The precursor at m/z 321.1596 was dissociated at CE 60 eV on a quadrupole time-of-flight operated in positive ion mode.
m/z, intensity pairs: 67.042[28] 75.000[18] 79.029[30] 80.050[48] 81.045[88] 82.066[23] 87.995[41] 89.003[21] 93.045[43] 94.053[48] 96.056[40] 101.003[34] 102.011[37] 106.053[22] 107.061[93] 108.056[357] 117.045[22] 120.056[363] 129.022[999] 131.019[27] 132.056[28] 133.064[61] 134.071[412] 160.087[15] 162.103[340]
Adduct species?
[M+H]+
Neutral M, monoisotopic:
320.1516
Possible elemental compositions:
C15H21ClN6 (+2.2 ppm), C14H26Cl2N4 (-3.5 ppm), C13H17FN8O (+4.3 ppm), C9H23ClF2N6O2 (-4.9 ppm), C8H17F5N8 (+8.4 ppm); 35 CHNOPSFCl formulas within 10 ppm
Formula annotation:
C15H21ClN6
Determine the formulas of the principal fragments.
162.103 C9H12N3+; 134.071 C7H8N3+; 133.064 C7H7N3+; 129.022 C5H6ClN2+; 120.056 C6H6N3+; 108.056 C5H6N3+; 107.061 C6H7N2+; 81.045 C4H5N2+
Identify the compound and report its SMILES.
CN(Cc1c(Cl)cnn1C)C1CCCN(c2cccnn2)C1
